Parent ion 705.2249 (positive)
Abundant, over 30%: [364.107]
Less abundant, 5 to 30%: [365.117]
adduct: [2M+Na]+
formula: C18H16FN3O3
fragments: 364.107 C18H16FN3NaO3+
instrument: Bruker timsTOF Pro 2
collision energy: 20 eV
ccs: 241.7
